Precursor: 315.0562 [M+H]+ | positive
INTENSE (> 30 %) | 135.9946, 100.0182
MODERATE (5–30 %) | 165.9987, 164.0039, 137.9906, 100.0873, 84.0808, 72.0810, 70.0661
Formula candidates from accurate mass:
C13H15ClN2O3S (-0.9 ppm), C7H15F4N2O3PS (+3.9 ppm), C9H10F4N4O2S (+9.1 ppm); 83 CHNOPSFCl formulas within 10 ppm
Give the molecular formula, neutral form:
C13H15ClN2O3S
Candidate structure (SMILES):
N#Cc1ccc(S(=O)(=O)N2CC(C)OCC2C)cc1Cl
MS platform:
Bruker timsTOF Pro 2
CE:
60 eV
Collision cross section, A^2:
167.0
